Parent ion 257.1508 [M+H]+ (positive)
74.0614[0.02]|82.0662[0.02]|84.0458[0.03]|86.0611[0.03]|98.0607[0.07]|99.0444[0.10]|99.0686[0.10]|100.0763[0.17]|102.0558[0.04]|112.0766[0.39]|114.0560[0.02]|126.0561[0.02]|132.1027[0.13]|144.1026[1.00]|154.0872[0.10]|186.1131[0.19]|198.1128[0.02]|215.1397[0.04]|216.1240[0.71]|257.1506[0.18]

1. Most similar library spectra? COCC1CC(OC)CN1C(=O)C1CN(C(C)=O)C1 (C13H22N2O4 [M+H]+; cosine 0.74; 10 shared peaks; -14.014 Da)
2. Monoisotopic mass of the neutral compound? 256.1423
3. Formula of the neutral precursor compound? C12H20N2O4
4. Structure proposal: COCC1CN(C(=O)C2CN(C(C)=O)C2)CCO1
5. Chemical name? 1-{3-[2-(methoxymethyl)morpholine-4-carbonyl]azetidin-1-yl}ethan-1-one
6. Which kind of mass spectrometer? Bruker timsTOF Pro 2
7. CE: stepped 20/40/60 eV
